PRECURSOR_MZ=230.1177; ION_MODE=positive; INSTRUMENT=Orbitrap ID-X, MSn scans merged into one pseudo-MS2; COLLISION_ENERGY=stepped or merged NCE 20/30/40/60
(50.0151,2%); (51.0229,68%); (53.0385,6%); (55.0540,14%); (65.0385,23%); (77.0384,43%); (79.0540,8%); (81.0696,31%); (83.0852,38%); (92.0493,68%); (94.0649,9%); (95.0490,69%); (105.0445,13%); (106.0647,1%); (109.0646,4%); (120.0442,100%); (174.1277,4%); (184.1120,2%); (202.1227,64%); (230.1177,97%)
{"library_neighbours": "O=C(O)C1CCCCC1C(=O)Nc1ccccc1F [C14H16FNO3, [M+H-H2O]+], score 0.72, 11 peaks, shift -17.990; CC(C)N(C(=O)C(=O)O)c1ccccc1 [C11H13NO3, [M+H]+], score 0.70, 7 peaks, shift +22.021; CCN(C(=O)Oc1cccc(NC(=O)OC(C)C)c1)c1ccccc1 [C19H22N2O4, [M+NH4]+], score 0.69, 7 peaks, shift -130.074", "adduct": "[M+H-H2O]+", "formula": "C14H17NO3", "fragments": "202.1227 C13H16NO+; 120.0442 C7H6NO+; 95.0490 C6H7O+; 92.0493 C6H6N+; 83.0852 C6H11+; 81.0696 C6H9+; 77.0384 C6H5+; 51.0229 C4H3+", "smiles": "O=C(O)C1CCCCC1C(=O)Nc1ccccc1", "name": "2-(phenylcarbamoyl)cyclohexane-1-carboxylic Acid"}
